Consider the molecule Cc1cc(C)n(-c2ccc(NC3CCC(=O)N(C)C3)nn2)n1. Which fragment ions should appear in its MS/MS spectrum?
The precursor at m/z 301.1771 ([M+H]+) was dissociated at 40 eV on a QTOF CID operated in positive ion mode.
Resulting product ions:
146.0717 / 29 C8H8N3+; 160.0875 / 15 C9H10N3+; 163.0982 / 16 C8H11N4+; 176.0953 / 15 C8H10N5+; 204.1251 / 100 C10H14N5+; 228.1248 / 20 C12H14N5+; 242.1405 / 79 C13H16N5+; 301.1773 / 40 C15H21N6O+
